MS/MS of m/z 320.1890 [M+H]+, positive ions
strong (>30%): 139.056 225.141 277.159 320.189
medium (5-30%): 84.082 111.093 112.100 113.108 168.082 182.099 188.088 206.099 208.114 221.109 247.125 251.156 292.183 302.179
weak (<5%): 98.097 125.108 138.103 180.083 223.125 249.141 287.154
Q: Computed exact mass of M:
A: 319.1808
Q: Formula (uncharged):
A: C16H22FN5O
Q: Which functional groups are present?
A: alcohol, tertiary amine, benzene ring, pyrrolidine, aryl fluoride
Q: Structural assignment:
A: CN(C)C1CN(Cc2cc(CO)ccc2F)CC1n1ccnn1
Q: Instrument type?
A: Bruker timsTOF Pro 2
Q: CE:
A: 20 eV
Q: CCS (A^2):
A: 174.5
